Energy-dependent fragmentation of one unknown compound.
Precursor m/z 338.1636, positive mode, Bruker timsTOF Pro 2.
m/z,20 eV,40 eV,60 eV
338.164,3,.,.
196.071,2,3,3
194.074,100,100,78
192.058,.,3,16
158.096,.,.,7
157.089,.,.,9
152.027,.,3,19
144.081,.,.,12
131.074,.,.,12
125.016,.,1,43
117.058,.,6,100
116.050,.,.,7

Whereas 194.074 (C11H13ClN+) is the most intense fragment under gentle conditions, 117.058 (C8H7N+) prevails under harsh ones.
ADDUCT: [M+H]+
FRAGMENTS: 194.074 C11H13ClN+; 192.058 C11H11ClN+; 152.027 C8H7ClN+; 144.081 C10H10N+; 131.074 C9H9N+; 125.016 C7H6Cl+; 117.058 C8H7N+
FORMULA: C17H24ClN3O2
SMILES: COC1CC(C(N)=O)N(Cc2c(Cl)cccc2N2CCCC2)C1
NAME: (2S,4S)-1-{[2-chloro-6-(pyrrolidin-1-yl)phenyl]methyl}-4-methoxypyrrolidine-2-carboxamide
